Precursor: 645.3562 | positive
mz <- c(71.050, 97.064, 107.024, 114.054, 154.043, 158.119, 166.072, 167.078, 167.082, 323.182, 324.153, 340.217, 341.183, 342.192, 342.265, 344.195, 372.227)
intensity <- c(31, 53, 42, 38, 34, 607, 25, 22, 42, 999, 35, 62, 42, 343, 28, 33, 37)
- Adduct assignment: [2M+H]+
- Formula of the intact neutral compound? C14H22N6O3
- 2D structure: C1CN(C(=O)NCc2nnnn2C2CC2)CC(C2CCCO2)O1
- What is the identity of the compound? N-[(1-cyclopropyl-1H-1,2,3,4-tetrazol-5-yl)methyl]-2-(oxolan-2-yl)morpholine-4-carboxamide
- Which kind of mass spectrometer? Bruker timsTOF Pro 2
- Energy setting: 20/40/60 eV combined
- Collision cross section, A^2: 242.7
